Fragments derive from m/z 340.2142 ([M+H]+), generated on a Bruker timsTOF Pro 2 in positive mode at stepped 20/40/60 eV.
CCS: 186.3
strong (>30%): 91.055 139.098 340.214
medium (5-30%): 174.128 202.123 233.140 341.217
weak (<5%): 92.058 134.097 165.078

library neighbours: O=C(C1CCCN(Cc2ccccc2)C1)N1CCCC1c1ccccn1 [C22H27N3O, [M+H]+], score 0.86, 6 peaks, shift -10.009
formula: C19H25N5O
precursor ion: C19H26N5O+
fragments: 233.140 C12H17N4O+, 202.123 C13H16NO+, 174.128 C12H16N+, 139.098 C6H11N4+, 91.055 C7H7+
groups: amide, tertiary amine, benzene ring, piperidine
smiles: Cc1nnc(NC(=O)C2CCCN(Cc3ccccc3)C2)n1C1CC1
